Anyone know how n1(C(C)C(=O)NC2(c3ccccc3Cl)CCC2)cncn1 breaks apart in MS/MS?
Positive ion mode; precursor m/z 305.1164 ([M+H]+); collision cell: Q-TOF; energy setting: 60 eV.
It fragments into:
70.0402 (22), 77.0391 (3), 89.0392 (6), 99.0002 (2), 101.0388 (14), 102.0464 (14), 103.0550 (7), 115.0547 (52), 125.0157 (82), 127.0548 (20), 128.0627 (49), 129.0702 (100), 130.0779 (95), 137.0159 (21), 138.0120 (3), 141.0703 (6), 150.0242 (3), 165.0466 (4)
CCS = 171.7
